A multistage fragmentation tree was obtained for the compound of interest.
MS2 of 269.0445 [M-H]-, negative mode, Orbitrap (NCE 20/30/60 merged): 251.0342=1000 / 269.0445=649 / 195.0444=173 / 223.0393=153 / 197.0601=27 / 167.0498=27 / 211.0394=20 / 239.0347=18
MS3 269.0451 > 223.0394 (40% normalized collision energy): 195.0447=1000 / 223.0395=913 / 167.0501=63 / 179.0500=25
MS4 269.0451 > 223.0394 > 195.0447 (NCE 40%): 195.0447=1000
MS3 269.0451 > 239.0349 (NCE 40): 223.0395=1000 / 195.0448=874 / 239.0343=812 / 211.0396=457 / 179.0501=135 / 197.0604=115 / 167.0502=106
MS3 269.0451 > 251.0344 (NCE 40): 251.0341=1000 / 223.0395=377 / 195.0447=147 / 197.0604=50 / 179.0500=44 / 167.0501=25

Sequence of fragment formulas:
C15H9O5- -(CH2O2)-> C14H7O3- -(CO)-> C13H7O2-
C15H9O5- -(CH2O)-> C14H7O4-
C15H9O5- -(H2O)-> C15H7O4-
Question: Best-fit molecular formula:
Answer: C15H10O5
Question: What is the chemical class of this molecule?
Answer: Benzenoids > Anthracenes > Anthraquinones
Question: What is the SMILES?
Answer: O=C1c2ccccc2C(=O)c2c1cc(O)c(CO)c2O
Question: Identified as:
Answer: Lucidin
Question: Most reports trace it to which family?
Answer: Rubiaceae
